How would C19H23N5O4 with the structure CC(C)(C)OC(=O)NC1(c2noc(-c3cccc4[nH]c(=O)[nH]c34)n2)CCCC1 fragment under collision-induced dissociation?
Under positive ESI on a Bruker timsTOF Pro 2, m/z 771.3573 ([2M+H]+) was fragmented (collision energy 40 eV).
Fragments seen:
- abundant, over 30%: 330.1199 [C15H16N5O4+]; 286.1305 [C14H16N5O2+]; 269.1032 [C14H13N4O2+]; 84.0807 [C5H10N+]
- low abundance, up to 5%: 161.0349 [C8H5N2O2+]
Ion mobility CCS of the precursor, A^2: 270.6
